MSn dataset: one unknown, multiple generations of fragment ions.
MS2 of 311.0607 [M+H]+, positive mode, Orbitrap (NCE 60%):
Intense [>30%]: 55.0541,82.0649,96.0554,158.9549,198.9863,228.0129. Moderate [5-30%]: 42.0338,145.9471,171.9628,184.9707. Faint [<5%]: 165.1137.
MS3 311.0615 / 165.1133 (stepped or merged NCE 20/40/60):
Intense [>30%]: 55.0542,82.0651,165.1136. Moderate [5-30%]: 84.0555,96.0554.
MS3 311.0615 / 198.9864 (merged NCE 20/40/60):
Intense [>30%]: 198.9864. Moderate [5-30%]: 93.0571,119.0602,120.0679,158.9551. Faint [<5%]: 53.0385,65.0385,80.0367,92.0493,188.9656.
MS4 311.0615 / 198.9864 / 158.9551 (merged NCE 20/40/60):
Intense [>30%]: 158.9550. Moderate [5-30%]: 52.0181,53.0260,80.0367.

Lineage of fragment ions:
C11H16BrN6+, minus C3H3BrN2 gives C8H13N4+
C11H16BrN6+, minus C4H8N4 gives C7H8BrN2+, minus C3H4 gives C4H4BrN2+
Question: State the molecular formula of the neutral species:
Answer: C11H15BrN6
Question: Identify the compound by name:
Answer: 5-({3-[(4-bromo-1H-pyrazol-1-yl)methyl]azetidin-1-yl}methyl)-1-methyl-1H-1,2,4-triazole
Question: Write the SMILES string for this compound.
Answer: Cn1ncnc1CN1CC(Cn2cc(Br)cn2)C1
